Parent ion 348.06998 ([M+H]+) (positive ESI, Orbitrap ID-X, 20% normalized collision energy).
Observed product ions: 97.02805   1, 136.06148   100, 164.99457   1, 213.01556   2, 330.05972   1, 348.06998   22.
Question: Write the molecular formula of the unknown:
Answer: C10H14N5O7P
Question: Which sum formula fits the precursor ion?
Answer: C10H15N5O7P+
Question: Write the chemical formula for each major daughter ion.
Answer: 136.06148 C5H6N5+
Question: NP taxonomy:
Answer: Carbohydrates / Nucleosides
Question: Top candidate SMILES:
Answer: Nc1ncnc2c1ncn2C1OC(CO)C(OP(=O)(O)O)C1O
Question: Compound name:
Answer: 3'-Adenylic acid
